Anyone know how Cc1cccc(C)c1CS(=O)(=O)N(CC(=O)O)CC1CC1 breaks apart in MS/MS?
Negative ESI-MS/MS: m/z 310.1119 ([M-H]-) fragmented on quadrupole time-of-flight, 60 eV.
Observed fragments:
128.0711	100
63.9614	20
119.0859	7
CCS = 183.3
